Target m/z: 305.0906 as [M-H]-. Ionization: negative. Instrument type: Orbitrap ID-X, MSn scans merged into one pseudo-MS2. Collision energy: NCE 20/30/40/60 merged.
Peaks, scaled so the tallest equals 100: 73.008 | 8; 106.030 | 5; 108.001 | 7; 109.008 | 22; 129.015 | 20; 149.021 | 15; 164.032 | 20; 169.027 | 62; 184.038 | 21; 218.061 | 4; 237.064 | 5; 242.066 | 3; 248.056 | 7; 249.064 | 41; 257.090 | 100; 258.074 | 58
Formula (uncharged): C16H13F3N2O. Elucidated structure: c1(C(F)(F)F)ccc(C#CCNC(=O)CC2(C#N)CC2)cc1.
